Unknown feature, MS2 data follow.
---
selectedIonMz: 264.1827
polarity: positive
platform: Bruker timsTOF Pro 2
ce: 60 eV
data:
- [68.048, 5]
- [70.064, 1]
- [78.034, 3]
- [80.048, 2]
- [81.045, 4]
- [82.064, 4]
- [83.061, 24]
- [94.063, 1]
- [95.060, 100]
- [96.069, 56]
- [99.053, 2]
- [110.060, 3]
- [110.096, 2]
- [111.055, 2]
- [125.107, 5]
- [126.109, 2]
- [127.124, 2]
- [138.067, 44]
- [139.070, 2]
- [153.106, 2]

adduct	[M+H]+
formula	C13H21N5O
smiles	CN1CC2CCN(C(=O)NCc3cncn3C)C2C1
